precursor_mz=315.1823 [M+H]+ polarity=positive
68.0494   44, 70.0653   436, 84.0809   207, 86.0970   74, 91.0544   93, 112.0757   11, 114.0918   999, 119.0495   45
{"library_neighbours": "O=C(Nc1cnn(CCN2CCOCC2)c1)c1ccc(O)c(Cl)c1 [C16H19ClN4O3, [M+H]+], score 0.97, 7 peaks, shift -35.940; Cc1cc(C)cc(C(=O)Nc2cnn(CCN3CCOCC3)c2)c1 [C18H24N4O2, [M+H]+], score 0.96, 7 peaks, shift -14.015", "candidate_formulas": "C17H22N4O2 (+2.4 ppm), C14H26ClF3N2 (+4.3 ppm), C11H24F2N4O4 (-4.9 ppm), C9H27ClN8S (-5.6 ppm), C14H28F2O3S (+7.3 ppm); 28 CHNOPSFCl formulas within 10 ppm", "formula": "C17H22N4O2", "rdbe": "9", "smiles": "Cc1ccccc1C(=O)Nc1cnn(CCN2CCOCC2)c1", "instrument": "Bruker timsTOF Pro 2", "collision_energy": "60 eV", "ccs": "184.1"}
